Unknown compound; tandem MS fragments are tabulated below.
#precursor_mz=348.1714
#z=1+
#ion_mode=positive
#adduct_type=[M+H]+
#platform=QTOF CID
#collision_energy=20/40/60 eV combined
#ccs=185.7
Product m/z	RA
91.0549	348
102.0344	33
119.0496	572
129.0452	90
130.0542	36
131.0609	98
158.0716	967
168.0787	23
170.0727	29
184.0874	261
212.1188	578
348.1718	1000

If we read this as [M+H]+, the neutral should be 348.1714 - 1.0073 = 347.1641 Da.
Accurate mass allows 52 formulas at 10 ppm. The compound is C21H21N3O2 (+2.2 ppm, 13 rings plus double bonds).
Fragment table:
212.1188 C13H14N3+, loss of C8H8O2
184.0874 C11H10N3+, loss of C10H12O2
158.0716 C9H8N3+, loss of C12H14O2
131.0609 C8H7N2+, loss of C13H15NO2
130.0542 C8H6N2+, loss of C13H16NO2
129.0452 C8H5N2+, loss of C13H17NO2
119.0496 C8H7O+, loss of C13H15N3O
91.0549 C7H7+, loss of C14H15N3O2
Q: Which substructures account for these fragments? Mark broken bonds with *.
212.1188 *C1CCN(c2nncc3ccccc23)CC1
131.0609 *c1nncc2ccccc12
130.0542 *c1nncc2ccccc12
129.0452 *c1nncc2ccccc12
Verdict: 1-(phthalazin-1-yl)piperidin-4-yl 2-methylbenzoate, formula C21H21N3O2, SMILES Cc1ccccc1C(=O)OC1CCN(c2nncc3ccccc23)CC1.
